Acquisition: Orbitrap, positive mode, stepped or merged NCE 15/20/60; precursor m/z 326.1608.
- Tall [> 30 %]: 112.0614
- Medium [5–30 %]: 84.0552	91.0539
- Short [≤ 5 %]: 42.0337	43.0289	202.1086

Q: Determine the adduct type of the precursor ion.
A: [M+H]+
Q: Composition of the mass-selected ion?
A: C17H20N5O2+
Q: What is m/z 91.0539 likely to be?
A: C7H7+
Q: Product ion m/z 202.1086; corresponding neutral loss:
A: C7H8O2
Q: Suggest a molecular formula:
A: C17H19N5O2
Q: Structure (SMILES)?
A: COc1cc(CNc2nnn(C)n2)ccc1OCc1ccccc1
